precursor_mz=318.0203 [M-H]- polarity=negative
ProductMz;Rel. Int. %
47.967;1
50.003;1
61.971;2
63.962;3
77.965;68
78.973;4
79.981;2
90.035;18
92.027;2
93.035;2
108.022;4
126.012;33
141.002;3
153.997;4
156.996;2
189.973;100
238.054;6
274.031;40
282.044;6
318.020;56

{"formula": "C12H14ClNO5S", "rdbe": "6", "smiles": "O=C(O)C1(O)CCCN(S(=O)(=O)c2ccccc2Cl)C1", "instrument": "Orbitrap ID-X, MSn scans merged into one pseudo-MS2", "collision_energy": "stepped or merged NCE 20/30/40/60"}
